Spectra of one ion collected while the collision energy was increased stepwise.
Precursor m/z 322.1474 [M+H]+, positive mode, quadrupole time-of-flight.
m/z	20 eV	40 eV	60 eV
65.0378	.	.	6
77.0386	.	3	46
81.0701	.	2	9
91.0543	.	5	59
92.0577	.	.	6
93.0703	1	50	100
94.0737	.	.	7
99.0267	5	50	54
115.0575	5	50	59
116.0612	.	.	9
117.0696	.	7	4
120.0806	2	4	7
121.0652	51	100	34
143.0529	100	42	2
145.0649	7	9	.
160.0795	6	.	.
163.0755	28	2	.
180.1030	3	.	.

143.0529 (C7H11OS+) rules the low-energy spectrum, and 93.0703 (C7H9+) rules the high-energy one.
Question: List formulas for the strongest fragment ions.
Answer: 163.0755 C10H11O2+; 143.0529 C7H11OS+; 121.0652 C8H9O+; 115.0575 C6H11S+; 99.0267 C5H7S+; 93.0703 C7H9+; 91.0543 C7H7+; 77.0386 C6H5+
Question: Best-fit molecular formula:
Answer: C17H23NO3S
Question: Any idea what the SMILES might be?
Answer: Cc1ccccc1C(CC(=O)O)NC(=O)CC1CCSCC1
